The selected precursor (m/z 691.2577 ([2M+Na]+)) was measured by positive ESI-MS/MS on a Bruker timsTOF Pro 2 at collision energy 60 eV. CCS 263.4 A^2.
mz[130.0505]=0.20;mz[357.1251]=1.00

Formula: C17H22N2O3S
Smiles: COc1cc(C)c(S(=O)(=O)Nc2ncccc2C)cc1C(C)C
